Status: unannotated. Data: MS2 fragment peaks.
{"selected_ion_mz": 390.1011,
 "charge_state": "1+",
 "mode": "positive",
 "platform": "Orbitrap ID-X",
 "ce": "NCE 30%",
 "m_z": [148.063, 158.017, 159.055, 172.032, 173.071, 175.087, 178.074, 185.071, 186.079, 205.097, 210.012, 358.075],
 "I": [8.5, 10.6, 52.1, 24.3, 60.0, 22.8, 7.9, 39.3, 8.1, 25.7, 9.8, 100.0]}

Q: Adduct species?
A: [M+H]+
Q: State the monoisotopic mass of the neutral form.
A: 389.0942
Q: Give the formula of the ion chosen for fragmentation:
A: C19H18ClFN3O3+
Q: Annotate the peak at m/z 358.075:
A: C18H14ClFN3O2+
Q: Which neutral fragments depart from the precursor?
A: CH4O (methanol) to 358.075
Q: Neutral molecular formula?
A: C19H17ClFN3O3
Q: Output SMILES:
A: COCc1nc2cc(NC3CCN(c4ccc(F)c(Cl)c4)C3=O)ccc2o1
Q: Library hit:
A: 1-(3-chloro-4-fluorophenyl)-3-{[2-(methoxymethyl)-1,3-benzoxazol-5-yl]amino}pyrrolidin-2-one
